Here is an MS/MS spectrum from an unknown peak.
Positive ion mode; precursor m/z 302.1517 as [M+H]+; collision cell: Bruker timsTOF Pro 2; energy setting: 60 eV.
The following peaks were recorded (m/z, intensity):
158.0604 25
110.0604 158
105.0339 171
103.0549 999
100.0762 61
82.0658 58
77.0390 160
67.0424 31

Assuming [M+H]+, subtracting the adduct gives 302.1517 - 1.0073 = 301.1444 Da for the neutral.
Got 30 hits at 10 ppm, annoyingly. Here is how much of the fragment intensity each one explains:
C13H23N3O3S -5.3 ppm, 100%
C16H19N3O3 +5.9 ppm, 100%
C11H17F2N7O -6.1 ppm, 100%
C21H19NO -7.4 ppm, 100%
Product-ion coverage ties C16H19N3O3 with C21H19NO; formula assigned as C16H19N3O3 (+5.9 ppm, RDBE 9).
With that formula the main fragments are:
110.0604 C6H8NO+, loss of C10H12N2O2
100.0762 C5H10NO+, loss of C11H10N2O2
82.0658 C5H8N+, loss of C11H12N2O3
77.0390 C6H5+, loss of C10H15N3O3; phenyl
67.0424 C4H5N+, loss of C12H15N2O3
Fragment-to-structure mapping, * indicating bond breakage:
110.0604 *C(=O)C1(*)CCCNC1
100.0762 *C1(O)CCCNC1
82.0658 *C1(*)CCCNC1
77.0390 *c1ccccc1
With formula C16H19N3O3, the structure that explains the spectrum is o1c(-c2ccccc2)cnc1CNC(=O)C1(O)CCCNC1.
Isomers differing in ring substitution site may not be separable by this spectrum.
